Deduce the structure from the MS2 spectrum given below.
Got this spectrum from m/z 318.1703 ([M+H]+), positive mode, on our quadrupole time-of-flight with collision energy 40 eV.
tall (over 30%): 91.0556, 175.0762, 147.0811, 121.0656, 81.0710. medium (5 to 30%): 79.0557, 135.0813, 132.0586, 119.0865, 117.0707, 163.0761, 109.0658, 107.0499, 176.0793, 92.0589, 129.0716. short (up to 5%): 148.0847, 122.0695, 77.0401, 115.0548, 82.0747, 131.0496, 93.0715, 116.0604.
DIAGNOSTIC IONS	91.0556 = benzyl/tropylium
FORMULA	C18H23NO4
RDBE	8
SMILES	COc1ccccc1CC(CNC(=O)C1CC1C1CC1)C(=O)O
